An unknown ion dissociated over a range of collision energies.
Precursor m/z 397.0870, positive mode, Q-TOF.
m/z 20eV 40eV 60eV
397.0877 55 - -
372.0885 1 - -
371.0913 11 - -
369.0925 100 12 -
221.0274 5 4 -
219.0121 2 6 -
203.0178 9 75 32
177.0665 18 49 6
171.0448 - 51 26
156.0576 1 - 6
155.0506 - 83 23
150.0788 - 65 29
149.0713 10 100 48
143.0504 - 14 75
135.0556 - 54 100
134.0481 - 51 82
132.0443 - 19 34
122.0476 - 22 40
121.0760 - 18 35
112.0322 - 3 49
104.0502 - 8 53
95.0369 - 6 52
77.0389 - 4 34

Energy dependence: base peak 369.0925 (C16H18FN2O5S+) at low CE -> 135.0556 (C7H7N2O+) at high CE.
Question: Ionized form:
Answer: [M+H]+
Question: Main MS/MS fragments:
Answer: 369.0925 C16H18FN2O5S+, 203.0178 C8H8FO3S+, 155.0506 C8H8FO2+, 150.0788 C8H10N2O+, 149.0713 C8H9N2O+, 143.0504 C7H8FO2+, 135.0556 C7H7N2O+, 132.0443 C8H6NO+
Question: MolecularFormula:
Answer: C17H17FN2O6S
Question: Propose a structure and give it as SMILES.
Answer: S(=O)(=O)(Nc1ccc2c(c1)NC(=O)C(C)O2)c1cc(OC)c(OC)cc1F
Question: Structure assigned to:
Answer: 2-fluoro-4,5-dimethoxy-N-(2-methyl-3-oxo-3,4-dihydro-2H-1,4-benzoxazin-6-yl)benzene-1-sulfonamide
